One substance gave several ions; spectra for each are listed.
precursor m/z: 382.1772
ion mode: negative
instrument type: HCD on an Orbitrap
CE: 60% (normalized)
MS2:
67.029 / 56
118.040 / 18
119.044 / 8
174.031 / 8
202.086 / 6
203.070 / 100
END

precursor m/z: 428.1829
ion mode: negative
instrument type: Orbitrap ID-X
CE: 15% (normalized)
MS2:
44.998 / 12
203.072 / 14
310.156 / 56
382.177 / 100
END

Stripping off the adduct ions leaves 383.1845 from 382.1772 as [M-H]-; 383.1847 from 428.1829 as [M+HCOO]-.
1. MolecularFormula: C21H25N3O4
2. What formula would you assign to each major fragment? from the [M-H]- precursor, 202.086 C12H12NO2-; 67.029 C3H3N2-
3. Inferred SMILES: CCCc1cc(=O)oc2cc(OC(C)C(=O)NCCCn3ccnc3)ccc12
4. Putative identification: N-[3-(1H-imidazol-1-yl)propyl]-2-[(2-oxo-4-propyl-2H-chromen-7-yl)oxy]propanamide
